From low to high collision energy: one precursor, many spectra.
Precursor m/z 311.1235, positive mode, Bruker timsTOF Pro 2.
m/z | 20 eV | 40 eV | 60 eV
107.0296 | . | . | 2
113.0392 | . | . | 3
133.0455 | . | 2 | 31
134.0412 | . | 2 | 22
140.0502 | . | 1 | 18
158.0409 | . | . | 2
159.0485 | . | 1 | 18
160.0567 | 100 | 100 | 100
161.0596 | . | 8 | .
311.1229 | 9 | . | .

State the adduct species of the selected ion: [M+H]+
Note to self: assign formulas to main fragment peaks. 160.0567 C10H7FN+
What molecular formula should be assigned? C15H19FN2O2S
Write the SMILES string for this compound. CCCCS(=O)(=O)N(C)Cc1ccc(F)c2cccnc12
